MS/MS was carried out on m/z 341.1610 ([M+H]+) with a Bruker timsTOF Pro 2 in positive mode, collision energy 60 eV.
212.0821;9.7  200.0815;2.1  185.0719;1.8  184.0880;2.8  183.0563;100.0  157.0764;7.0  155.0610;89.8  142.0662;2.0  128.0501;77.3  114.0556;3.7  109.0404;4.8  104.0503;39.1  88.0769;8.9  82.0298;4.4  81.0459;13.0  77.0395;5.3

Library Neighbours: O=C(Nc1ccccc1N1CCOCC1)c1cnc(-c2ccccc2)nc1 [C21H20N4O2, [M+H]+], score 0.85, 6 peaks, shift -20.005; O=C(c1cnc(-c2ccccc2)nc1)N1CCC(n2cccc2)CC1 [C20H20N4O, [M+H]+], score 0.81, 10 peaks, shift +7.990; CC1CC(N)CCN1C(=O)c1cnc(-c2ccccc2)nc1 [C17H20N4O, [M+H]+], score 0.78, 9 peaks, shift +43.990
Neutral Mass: 340.1535
Candidate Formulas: C18H20N4O3 (+0.5 ppm), C11H26ClN6O2P (-1.8 ppm), C8H21ClF4N8 (+6.9 ppm); 50 CHNOPSFCl formulas within 10 ppm
Formula: C18H20N4O3
Precursor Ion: C18H21N4O3+
Diagnostic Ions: 77.0395 = phenyl
Groups: amide; benzene ring; morpholine; pyrimidine
Smiles: O=C(NCCC(=O)N1CCOCC1)c1cnc(-c2ccccc2)nc1
